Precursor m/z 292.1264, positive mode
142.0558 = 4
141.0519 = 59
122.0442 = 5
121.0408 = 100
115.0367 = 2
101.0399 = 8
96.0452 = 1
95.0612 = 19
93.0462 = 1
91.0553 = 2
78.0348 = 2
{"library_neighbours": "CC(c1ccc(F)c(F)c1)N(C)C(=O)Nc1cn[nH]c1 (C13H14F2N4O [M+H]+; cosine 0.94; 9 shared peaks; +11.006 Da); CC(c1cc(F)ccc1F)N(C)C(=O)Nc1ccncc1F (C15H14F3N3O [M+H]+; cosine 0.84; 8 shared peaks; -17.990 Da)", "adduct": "[M+H]+", "neutral_mass": "291.1183", "candidate_formulas": "C10H13N9O2 (-0.3 ppm), C15H15F2N3O (+2.8 ppm), C14H20ClF2NO (-3.5 ppm), C9H18ClN7O2 (-6.6 ppm), C10H21F3NO3P (-6.8 ppm); 24 CHNOPSFCl formulas within 10 ppm", "formula": "C15H15F2N3O", "name": "1-[1-(3,4-difluorophenyl)ethyl]-1-methyl-3-(pyridin-4-yl)urea", "smiles": "CC(c1ccc(F)c(F)c1)N(C)C(=O)Nc1ccncc1", "instrument": "Bruker timsTOF Pro 2", "collision_energy": "40 eV", "ccs": "167.8"}
